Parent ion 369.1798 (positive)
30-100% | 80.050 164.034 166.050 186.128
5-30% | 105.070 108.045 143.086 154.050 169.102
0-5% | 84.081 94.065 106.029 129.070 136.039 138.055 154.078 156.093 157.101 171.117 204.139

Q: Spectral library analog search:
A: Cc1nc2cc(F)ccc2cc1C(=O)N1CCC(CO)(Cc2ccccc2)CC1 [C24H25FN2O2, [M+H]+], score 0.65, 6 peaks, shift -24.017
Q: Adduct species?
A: [M+H]+
Q: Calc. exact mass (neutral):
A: 368.1736
Q: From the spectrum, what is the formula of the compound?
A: C21H24N2O4
Q: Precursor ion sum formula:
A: C21H25N2O4+
Q: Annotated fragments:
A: 186.128 C13H16N+; 166.050 C8H8NO3+; 164.034 C8H6NO3+; 143.086 C11H11+; 80.050 C5H6N+
Q: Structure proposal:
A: n1cc(C(=O)OC)cc(C(=O)N2CCC(C(O)c3ccccc3C)CC2)c1
Q: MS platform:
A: Orbitrap ID-X
Q: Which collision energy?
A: NCE 45
